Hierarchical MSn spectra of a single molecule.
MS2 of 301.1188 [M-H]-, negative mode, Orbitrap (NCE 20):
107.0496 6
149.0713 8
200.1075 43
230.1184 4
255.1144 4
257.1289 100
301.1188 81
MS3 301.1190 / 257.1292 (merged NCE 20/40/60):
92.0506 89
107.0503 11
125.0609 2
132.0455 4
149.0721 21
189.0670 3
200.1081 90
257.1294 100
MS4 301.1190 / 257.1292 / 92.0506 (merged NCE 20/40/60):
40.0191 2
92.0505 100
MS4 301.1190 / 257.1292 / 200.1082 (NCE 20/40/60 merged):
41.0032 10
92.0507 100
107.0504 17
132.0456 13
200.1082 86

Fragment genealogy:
C16H17N2O4-, minus CO2 gives C15H17N2O2-, minus C9H11NO2 gives C6H6N-
C16H17N2O4-, minus CO2 gives C15H17N2O2-, minus C2H3NO gives C13H14NO-
1. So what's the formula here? C16H18N2O4
2. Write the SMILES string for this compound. O=C(O)CNC(=O)c1ccc(NC(=O)CC2C=CCC2)cc1
